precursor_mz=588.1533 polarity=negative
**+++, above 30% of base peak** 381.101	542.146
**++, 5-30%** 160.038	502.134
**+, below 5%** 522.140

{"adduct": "[M+HCOO]-", "candidate_formulas": "C26H24F3N5O3S (-0.2 ppm), C14H25F4N7O11 (+0.5 ppm), C21H27F5N3O6P (-1.2 ppm), C27H33Cl2F2NO2S (-4.8 ppm); 266 CHNOPSFCl formulas within 5 ppm", "formula": "C26H24F3N5O3S", "fragments": "542.146 C26H23F3N5O3S-, 160.038 C7H5F3N-", "smiles": "NS(=O)(=O)c1ccc(-n2nc(CCCNC(=O)Nc3ccc(C(F)(F)F)cc3)cc2-c2ccccc2)cc1", "name": "PTUPB", "instrument": "Orbitrap ID-X", "collision_energy": "NCE 20%"}
